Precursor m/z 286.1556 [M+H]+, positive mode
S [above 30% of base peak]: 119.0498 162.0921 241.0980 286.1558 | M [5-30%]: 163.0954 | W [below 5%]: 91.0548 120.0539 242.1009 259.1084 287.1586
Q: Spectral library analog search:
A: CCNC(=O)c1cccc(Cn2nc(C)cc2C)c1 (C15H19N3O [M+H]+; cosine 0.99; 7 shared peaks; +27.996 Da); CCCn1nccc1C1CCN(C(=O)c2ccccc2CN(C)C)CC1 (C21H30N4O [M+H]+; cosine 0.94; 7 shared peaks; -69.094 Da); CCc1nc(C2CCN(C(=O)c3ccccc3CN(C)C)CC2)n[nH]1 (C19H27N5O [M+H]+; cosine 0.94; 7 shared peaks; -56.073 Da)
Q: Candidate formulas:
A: C10H25Cl2N5 (-1.3 ppm), C7H21FN7O2P (+1.7 ppm), C13H20FN3O3 (-1.9 ppm), C16H19N3O2 (+2.1 ppm); 21 CHNOPSFCl formulas within 10 ppm
Q: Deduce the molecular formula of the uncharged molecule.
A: C16H19N3O2
Q: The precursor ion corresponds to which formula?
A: C16H20N3O2+
Q: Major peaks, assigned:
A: 241.0980 C14H13N2O2+; 162.0921 C10H12NO+; 119.0498 C8H7O+; 91.0548 C7H7+
Q: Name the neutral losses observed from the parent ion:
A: C2H7N (dimethylamine or ethylamine) to 241.0980
Q: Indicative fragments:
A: 91.0548 = benzyl/tropylium
Q: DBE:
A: 9
Q: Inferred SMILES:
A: Cc1ncn(Cc2cccc(C(=O)N(C)C)c2)c(=O)c1C
Q: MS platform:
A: Bruker timsTOF Pro 2
Q: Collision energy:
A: 20 eV
Q: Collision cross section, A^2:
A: 174.1
